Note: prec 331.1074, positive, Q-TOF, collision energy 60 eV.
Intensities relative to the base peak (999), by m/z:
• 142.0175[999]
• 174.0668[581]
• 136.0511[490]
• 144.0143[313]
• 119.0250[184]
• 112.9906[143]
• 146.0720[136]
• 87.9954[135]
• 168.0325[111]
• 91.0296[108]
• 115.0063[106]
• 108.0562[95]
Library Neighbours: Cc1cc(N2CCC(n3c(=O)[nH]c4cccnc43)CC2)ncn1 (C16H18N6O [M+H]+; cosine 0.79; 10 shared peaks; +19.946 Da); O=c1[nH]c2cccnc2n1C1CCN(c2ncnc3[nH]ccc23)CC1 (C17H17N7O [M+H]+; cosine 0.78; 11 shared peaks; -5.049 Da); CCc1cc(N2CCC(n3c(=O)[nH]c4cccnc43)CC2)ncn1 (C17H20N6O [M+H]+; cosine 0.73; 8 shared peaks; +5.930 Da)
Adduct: [M+H]+
Formula: C15H15ClN6O
Precursor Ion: C15H16ClN6O+
Fragments: 174.0668 C9H8N3O+, 168.0325 C7H7ClN3+, 146.0720 C8H8N3+, 142.0175 C5H5ClN3+, 136.0511 C6H6N3O+, 115.0063 C4H4ClN2+, 112.9906 C4H2ClN2+, 91.0296 C5H3N2+
Smiles: n1cnc(N2CCC(n3c(=O)[nH]c4cccnc43)CC2)c(Cl)c1
Name: 3-[1-(5-chloropyrimidin-4-yl)piperidin-4-yl]-1H,2H,3H-imidazo[4,5-b]pyridin-2-one
